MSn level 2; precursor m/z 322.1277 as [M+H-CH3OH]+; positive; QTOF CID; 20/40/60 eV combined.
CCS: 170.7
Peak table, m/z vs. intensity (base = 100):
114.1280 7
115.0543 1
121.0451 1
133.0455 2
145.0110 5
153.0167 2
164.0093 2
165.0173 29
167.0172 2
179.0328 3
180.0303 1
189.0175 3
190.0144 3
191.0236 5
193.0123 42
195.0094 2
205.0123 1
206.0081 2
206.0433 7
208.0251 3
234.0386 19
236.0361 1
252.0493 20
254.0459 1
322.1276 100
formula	C18H24FNO3S
smiles	COCc1c(C(=O)N(CCO)CC(C)(C)C)sc2cccc(F)c12
